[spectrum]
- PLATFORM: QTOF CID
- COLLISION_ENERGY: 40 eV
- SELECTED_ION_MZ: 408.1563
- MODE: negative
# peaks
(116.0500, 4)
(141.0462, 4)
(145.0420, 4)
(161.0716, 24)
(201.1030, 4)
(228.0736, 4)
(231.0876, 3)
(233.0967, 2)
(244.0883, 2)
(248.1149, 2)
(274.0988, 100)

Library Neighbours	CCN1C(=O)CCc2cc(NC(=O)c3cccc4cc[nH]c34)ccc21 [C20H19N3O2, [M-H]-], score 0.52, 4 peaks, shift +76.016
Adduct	[M-H]-
Candidate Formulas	C22H23N3O5 (-0.5 ppm), C10H29ClFN9OS2 (+6.5 ppm), C15H25F2N5O4S (+9.9 ppm); 135 CHNOPSFCl formulas within 10 ppm
Formula	C22H23N3O5
Groups	carboxylic acid, amide, methoxy, benzene ring, pyrazole
Smiles	COc1ccc(-c2nn(-c3ccccc3)cc2C(=O)N(C)CCC(=O)O)c(OC)c1
